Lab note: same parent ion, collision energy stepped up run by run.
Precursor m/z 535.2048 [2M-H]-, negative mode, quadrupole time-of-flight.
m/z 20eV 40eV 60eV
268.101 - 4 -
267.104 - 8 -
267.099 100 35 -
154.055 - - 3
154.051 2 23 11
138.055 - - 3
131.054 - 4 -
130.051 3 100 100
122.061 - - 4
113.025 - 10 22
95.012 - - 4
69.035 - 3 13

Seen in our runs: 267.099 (C12H15N2O5-) tops the low-energy scan, 130.051 (C5H8NO3-) tops the high-energy scan.
Fragments	267.099 C12H15N2O5-; 154.051 C7H8NO3-; 130.051 C5H8NO3-; 113.025 C5H5O3-; 69.035 C4H5O-
Formula	C12H16N2O5
Smiles	n1oc(C)c(CC(=O)N2CCOCC2C(=O)O)c1C
Name	4-[2-(3,5-dimethyl-1,2-oxazol-4-yl)acetyl]morpholine-3-carboxylic acid
